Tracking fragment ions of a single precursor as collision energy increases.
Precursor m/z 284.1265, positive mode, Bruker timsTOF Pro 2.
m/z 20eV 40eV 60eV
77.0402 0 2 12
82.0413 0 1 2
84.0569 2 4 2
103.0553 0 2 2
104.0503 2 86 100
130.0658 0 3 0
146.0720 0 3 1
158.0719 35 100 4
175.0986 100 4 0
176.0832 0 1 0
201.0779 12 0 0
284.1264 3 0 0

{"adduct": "[M+H]+", "fragments": "201.0779 C10H9N4O+; 175.0986 C9H11N4+; 158.0719 C9H8N3+; 77.0402 C6H5+", "formula": "C13H13N7O", "smiles": "c1cccc(-c2n[nH]c(CNC(=O)Nc3cn[nH]c3)n2)c1"}
